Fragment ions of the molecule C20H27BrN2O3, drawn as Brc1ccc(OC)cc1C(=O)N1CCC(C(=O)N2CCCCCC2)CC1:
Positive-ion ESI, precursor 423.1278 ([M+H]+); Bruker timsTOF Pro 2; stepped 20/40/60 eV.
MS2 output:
tall (above 30% of base peak):
212.9554, 423.1292
medium (5-30%):
78.0466, 100.1129, 169.9368, 184.9602
